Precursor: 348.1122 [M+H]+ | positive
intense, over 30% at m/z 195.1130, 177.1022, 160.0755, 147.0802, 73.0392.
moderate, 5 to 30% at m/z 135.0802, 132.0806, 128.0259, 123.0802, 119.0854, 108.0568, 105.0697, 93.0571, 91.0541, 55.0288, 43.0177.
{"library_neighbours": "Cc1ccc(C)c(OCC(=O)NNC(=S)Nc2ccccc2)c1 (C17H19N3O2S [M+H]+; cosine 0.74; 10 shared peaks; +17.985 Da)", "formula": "C17H18ClN3O3", "smiles": "Cc1cccc(OCC(=O)NNC(=O)Nc2cccc(Cl)c2)c1C", "instrument": "Orbitrap ID-X, MSn scans merged into one pseudo-MS2", "collision_energy": "NCE 20/30/40/60 merged"}
